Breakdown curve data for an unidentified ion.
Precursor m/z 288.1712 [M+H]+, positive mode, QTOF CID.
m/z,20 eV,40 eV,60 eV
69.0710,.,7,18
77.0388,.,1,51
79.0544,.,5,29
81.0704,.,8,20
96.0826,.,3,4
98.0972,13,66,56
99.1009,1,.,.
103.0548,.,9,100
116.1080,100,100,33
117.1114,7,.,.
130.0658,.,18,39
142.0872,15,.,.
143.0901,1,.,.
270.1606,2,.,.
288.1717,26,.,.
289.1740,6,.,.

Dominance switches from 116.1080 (C6H14NO+) to 103.0548 (C8H7+) across the collision energy range.
Product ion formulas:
142.0872 C7H12NO2+, 130.0658 C9H8N+, 116.1080 C6H14NO+, 103.0548 C8H7+, 98.0972 C6H12N+, 81.0704 C6H9+, 79.0544 C6H7+, 77.0388 C6H5+
Elemental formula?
C16H21N3O2
Annotated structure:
C(=O)(NCCc1cccc(C#N)c1)N1CCC(CO)CC1
